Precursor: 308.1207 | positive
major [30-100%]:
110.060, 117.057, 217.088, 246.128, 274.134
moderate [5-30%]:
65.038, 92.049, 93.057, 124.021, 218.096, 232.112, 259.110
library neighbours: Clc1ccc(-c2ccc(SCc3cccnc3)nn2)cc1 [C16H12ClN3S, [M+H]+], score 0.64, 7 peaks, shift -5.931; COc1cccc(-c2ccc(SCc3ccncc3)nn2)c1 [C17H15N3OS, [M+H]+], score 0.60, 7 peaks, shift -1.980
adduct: [M+H]+
formula: C18H17N3S
precursor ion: C18H18N3S+
fragments: 124.021 C6H6NS+; 93.057 C6H7N+; 92.049 C6H6N+
smiles: CCc1ccc(-c2ccc(SCc3ccccn3)nn2)cc1
instrument: Orbitrap ID-X
collision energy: NCE 60
